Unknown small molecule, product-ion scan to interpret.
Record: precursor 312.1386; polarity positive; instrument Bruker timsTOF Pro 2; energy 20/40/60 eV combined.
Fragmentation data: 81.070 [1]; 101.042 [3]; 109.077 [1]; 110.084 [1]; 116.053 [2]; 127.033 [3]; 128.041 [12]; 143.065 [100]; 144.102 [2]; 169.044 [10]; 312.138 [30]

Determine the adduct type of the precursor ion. [M+H]+. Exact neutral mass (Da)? 311.1304. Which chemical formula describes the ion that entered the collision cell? C14H22N3O3S+. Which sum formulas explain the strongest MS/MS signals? 169.044 C7H9N2OS+; 143.065 C6H11N2S+; 128.041 C5H8N2S+. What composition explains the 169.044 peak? C7H9N2OS+. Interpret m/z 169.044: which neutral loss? C7H13NO2. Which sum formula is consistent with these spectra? C14H21N3O3S. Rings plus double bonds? 6. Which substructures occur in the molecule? carboxylic acid, urea, thiazole. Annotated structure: CCc1nc(NC(=O)NC2CCC(C(=O)O)CC2)sc1C.
